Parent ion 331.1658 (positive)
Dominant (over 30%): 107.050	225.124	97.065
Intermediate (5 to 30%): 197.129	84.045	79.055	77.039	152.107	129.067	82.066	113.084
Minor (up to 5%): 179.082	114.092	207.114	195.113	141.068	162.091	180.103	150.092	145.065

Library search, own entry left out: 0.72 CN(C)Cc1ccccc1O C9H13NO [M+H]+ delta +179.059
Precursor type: [M+H]+
Candidate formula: C18H22N2O4
Annotate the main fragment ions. 225.124 C11H17N2O3+; 107.050 C7H7O+; 97.065 C6H9O+
Which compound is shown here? 3-{4,5-dihydro-3H-spiro[1,4-benzoxazepine-2,4'-oxan]-4-yl}piperidine-2,6-dione
Proposed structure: O=C1CCC(N2Cc3ccccc3OC3(CCOCC3)C2)C(=O)N1
Which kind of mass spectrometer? Bruker timsTOF Pro 2
Which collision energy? 40 eV
CCS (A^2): 175.3
